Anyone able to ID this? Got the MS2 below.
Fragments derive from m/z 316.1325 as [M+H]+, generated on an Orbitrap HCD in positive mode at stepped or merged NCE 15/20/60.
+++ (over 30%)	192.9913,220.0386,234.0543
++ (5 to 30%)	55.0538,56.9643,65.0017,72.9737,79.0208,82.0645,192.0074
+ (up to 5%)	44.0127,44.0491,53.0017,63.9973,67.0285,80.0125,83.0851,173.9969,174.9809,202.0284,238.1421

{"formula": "C13H21N3O4S", "rdbe": "5", "smiles": "CCN(C1CCCCC1)S(=O)(=O)c1cc(C(=O)OC)n[nH]1"}
